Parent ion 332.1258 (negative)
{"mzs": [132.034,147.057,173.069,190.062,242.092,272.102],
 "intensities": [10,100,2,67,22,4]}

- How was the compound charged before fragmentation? [M-H]-
- Mass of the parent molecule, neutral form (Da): 333.1325
- Elemental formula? C16H19N3O5
- Parent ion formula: C16H18N3O5-
- Peak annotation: 272.102 C14H14N3O3-; 242.092 C13H12N3O2-; 190.062 C9H8N3O2-; 147.057 C8H7N2O-; 132.034 C7H4N2O-
- Detected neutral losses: C2H4O2 (acetic acid) to 272.102
- Translate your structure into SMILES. Cn1c(=O)[nH]c2ccc(C(=O)NC3(CC(=O)O)CCOCC3)cc21
- Which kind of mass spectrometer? Bruker timsTOF Pro 2
- Energy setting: 40 eV
- CCS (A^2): 181.9
